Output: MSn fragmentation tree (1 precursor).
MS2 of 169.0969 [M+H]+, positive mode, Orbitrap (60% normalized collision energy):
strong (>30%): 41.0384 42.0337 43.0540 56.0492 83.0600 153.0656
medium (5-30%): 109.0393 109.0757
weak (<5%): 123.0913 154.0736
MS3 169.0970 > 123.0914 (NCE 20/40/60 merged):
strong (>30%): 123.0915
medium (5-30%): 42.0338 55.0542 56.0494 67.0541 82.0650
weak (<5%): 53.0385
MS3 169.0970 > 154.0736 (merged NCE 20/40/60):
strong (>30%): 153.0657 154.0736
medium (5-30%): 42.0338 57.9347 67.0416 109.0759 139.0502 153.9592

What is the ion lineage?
C8H13N2O2+ -(CH2O2)-> C7H11N2+
C8H13N2O2+ -(CH3)-> C7H10N2O2+
Give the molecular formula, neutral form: C8H12N2O2
Which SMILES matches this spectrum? CC(C)c1cc(C(=O)O)n(C)n1
